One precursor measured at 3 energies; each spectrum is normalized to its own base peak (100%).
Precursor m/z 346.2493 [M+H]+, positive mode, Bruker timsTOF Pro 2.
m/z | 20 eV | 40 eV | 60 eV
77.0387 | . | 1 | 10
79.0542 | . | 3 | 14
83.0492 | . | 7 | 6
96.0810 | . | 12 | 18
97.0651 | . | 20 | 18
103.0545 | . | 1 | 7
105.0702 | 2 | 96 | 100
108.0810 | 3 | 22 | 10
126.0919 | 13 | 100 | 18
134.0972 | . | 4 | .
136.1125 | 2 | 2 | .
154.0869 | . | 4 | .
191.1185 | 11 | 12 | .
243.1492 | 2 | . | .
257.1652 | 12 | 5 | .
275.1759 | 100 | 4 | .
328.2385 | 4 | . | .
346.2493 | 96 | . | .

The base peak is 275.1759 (C16H23N2O2+) when the collision energy is low and 105.0702 (C8H9+) when it is high.
{"formula": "C20H31N3O2", "smiles": "Cc1cccc(CNC(=O)CN2CCC(CO)(NCC3CC3)CC2)c1"}
